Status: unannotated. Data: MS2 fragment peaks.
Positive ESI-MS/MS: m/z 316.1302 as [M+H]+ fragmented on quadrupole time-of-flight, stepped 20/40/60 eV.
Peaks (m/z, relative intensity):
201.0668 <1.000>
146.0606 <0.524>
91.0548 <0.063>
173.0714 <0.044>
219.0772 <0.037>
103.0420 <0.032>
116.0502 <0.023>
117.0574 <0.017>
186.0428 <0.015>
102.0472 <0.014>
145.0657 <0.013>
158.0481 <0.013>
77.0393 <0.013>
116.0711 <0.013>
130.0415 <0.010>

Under [M+H]+, neutral M equals 316.1302 - 1.0073 = 315.1229 Da.
Tolerance 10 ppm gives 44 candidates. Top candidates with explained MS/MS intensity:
C9H17N9O2S +1.1 ppm, 100%
C14H22NO5P -2.0 ppm, 100%
C16H17N3O4 +3.2 ppm, 100%
Fragment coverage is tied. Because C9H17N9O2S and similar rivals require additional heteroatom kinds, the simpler C16H17N3O4 is chosen (+3.2 ppm; RDBE 10).
Subformula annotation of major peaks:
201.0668 C11H9N2O2+, loss of C5H9NO2
173.0714 C10H9N2O+, loss of C6H9NO3
91.0548 C7H7+, loss of C9H11N3O4
The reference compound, COc1ccc(-c2cc(C(=O)N(CC(=O)O)C3CC3)[nH]n2)cc1, has the formula C16H17N3O4.
